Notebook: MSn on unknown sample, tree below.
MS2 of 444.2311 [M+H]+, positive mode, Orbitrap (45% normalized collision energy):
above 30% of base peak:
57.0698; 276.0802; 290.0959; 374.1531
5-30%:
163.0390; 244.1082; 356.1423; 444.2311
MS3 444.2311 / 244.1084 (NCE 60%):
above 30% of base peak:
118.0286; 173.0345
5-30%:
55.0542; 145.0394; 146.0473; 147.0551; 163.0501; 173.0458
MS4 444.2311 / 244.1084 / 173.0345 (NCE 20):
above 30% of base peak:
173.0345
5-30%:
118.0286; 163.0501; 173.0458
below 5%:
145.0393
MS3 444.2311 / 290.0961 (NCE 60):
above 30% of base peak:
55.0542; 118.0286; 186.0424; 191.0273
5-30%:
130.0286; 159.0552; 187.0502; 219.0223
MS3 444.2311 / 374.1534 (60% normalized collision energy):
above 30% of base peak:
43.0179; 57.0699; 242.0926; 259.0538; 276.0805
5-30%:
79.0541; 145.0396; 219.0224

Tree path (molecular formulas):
C24H34N3O3S+, minus C11H20OS gives C13H14N3O2+
C24H34N3O3S+, minus C5H10 gives C19H24N3O3S+
1. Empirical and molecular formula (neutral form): C24H33N3O3S
2. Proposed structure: CCCCCn1c(SCC(=O)C(C)(C)C)nc2cc(C(=O)N3CCCC3)ccc2c1=O
